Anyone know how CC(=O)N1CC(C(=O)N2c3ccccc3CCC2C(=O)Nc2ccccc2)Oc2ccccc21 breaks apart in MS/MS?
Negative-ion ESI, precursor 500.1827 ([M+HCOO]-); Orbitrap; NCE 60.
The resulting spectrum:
strong (>30%): 92.0500 [C6H6N-] 108.0450 [C6H6NO-]
medium (5-30%): 150.0554 [C8H8NO2-] 251.1183 [C16H15N2O-]
weak (<5%): 130.0656 [C9H8N-] 134.0606 [C8H8NO-] 158.0605 [C10H8NO-]
